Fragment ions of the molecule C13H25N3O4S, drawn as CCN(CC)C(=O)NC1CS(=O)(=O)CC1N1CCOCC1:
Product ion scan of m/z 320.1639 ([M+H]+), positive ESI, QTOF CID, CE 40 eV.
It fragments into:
strong (>30%): 100.076 [C5H10NO+] 72.045 [C3H6NO+]
medium (5-30%): 247.075 [C9H15N2O4S+]
weak (<5%): 139.087 [C7H11N2O+] 205.065 [C7H13N2O3S+] 113.071 [C5H9N2O+]
